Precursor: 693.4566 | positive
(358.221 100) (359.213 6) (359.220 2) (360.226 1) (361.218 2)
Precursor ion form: [2M+Na]+. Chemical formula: C17H29N5O2. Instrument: Bruker timsTOF Pro 2. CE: 40 eV.
